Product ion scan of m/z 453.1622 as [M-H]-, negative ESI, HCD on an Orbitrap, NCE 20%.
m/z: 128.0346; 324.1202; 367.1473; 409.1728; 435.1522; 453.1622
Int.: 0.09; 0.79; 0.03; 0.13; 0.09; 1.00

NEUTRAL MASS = 454.1713
CANDIDATE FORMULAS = C13H33ClFN6O4PS (+0.1 ppm), C19H29ClF6O3 (-3.2 ppm), C12H23F5N8O5 (-3.7 ppm), C20H22N8O5 (-4.1 ppm); 127 CHNOPSFCl formulas within 5 ppm
FORMULA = C20H22N8O5
FRAGMENTS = 435.1522 C20H19N8O4-; 409.1728 C19H21N8O3-; 128.0346 C5H6NO3-
SMILES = CN(Cc1cnc2nc(N)nc(N)c2n1)c1ccc(C(=O)NC(CCC(=O)O)C(=O)O)cc1
NAME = methotrexate
